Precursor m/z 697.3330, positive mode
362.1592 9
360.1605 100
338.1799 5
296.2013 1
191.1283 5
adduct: [2M+Na]+
formula: C18H27NO3S
fragments: 360.1605 C18H27NNaO3S+
instrument: Bruker timsTOF Pro 2
collision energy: 40 eV
ccs: 264.7
